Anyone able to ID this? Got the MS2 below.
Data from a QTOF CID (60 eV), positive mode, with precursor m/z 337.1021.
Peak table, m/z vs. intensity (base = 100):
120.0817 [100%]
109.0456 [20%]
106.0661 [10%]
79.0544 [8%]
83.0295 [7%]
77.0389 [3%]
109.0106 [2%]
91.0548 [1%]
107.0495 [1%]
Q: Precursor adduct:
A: [M+H]+
Q: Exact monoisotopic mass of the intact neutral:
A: 336.0944
Q: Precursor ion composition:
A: C16H18FN2O3S+
Q: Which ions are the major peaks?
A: 109.0456 C7H6F+, 79.0544 C6H7+
Q: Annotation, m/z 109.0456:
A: C7H6F+
Q: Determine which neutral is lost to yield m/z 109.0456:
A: C9H12N2O3S
Q: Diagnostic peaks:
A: 109.0456 = fluorobenzyl; 77.0389 = phenyl
Q: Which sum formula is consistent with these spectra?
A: C16H17FN2O3S
Q: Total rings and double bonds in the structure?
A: 9
Q: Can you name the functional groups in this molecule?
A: amide, sulfonamide, benzene ring, aryl fluoride
Q: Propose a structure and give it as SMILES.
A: CNC(=O)C(NS(=O)(=O)c1cc(F)ccc1C)c1ccccc1
